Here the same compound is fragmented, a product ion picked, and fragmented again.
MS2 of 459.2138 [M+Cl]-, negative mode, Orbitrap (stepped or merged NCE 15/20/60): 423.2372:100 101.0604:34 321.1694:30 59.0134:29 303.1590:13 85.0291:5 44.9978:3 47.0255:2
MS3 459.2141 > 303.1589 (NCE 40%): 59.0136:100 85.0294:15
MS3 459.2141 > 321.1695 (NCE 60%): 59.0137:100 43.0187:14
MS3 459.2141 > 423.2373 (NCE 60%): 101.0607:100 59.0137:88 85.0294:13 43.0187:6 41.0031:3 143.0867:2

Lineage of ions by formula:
C23H36ClO7- -(C5H13ClO3)-> C18H23O4-
C23H36ClO7- -(C5H11ClO2)-> C18H25O5-
C23H36ClO7- -(ClH)-> C23H35O7-
Formula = C23H36O7
Name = pravastatin
Smiles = CCC(C)C(=O)OC1CC(O)C=C2C=CC(C)C(CCC(O)CC(O)CC(=O)O)C21
